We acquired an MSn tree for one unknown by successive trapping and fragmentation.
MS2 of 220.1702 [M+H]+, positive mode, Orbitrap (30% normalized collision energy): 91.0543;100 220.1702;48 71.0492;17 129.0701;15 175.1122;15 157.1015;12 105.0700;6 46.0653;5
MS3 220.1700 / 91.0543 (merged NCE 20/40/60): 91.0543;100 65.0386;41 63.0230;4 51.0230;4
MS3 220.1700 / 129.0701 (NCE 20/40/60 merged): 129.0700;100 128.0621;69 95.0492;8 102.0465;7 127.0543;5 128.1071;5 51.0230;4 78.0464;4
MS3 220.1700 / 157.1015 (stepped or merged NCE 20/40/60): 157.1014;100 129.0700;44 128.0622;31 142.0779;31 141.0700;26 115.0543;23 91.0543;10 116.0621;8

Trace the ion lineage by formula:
C14H22NO+, minus C7H15NO gives C7H7+
C14H22NO+, minus C4H13NO gives C10H9+
C14H22NO+, minus C2H9NO gives C12H13+
{"formula": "C14H21NO", "smiles": "CCNC(Cc1ccccc1)C1CCCO1", "name": "Zylofuramine"}
